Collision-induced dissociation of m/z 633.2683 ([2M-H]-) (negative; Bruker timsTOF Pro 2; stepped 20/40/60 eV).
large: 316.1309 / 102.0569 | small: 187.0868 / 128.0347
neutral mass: 317.1376
formula: C16H19N3O4
precursor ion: C32H37N6O8-
fragments: 316.1309 C16H18N3O4-; 128.0347 C5H6NO3-; 102.0569 C4H8NO2-
smiles: Cn1c(=O)c(CNC(=O)NCCCC(=O)O)cc2ccccc21
